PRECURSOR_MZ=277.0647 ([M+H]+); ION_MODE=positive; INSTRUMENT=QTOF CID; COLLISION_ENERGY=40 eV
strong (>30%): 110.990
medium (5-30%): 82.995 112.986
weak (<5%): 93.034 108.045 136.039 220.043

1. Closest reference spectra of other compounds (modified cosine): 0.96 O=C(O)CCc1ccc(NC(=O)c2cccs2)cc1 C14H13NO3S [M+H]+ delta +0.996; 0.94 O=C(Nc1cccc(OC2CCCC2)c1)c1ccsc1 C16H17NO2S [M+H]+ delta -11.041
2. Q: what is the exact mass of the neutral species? 276.0569
3. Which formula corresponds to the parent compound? C13H12N2O3S
4. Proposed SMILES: NC(=O)COc1cccc(NC(=O)c2ccsc2)c1
